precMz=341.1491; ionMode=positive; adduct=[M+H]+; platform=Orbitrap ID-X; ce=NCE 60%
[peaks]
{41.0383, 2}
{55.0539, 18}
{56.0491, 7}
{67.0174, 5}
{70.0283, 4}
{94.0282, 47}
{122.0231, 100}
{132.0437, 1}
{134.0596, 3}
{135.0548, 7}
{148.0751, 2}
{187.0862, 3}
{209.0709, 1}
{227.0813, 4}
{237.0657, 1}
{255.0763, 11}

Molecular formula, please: C19H20N2O4
2D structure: COC(=O)c1ccccc1N(C)C(=O)c1ccnc(OCC2CC2)c1
